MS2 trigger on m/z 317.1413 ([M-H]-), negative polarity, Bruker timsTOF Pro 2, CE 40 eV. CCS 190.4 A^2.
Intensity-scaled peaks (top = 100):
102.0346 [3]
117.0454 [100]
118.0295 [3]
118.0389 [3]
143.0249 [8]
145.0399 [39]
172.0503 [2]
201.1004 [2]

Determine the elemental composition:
C19H18N4O
Assigned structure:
C(C)(C)c1ccc(-c2noc(CNc3ccc(C#N)cc3)n2)cc1
